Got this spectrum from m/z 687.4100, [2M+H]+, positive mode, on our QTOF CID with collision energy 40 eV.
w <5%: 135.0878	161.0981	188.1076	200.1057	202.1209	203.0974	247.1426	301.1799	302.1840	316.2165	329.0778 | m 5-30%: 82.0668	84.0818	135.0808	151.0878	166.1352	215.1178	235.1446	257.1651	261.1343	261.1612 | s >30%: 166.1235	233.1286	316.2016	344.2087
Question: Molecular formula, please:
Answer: C18H25N5O2
Question: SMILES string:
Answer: COc1ccccc1CCN(C)C(=O)c1cn(C2CCNCC2)nn1
